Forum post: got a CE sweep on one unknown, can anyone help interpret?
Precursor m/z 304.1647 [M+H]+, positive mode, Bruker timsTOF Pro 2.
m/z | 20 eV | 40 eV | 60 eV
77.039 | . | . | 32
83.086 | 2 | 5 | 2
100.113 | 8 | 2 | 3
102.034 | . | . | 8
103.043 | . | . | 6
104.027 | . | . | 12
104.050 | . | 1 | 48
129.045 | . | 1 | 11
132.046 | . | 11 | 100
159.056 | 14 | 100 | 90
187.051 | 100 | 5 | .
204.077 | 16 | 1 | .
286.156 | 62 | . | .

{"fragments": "286.156 C16H20N3O2+; 204.077 C10H10N3O2+; 187.051 C10H7N2O2+; 159.056 C9H7N2O+; 129.045 C8H5N2+; 104.050 C7H6N+; 77.039 C6H5+", "formula": "C16H21N3O3", "smiles": "CC(C)(O)C(C)(C)NC(=O)Cn1ncc2ccccc2c1=O"}
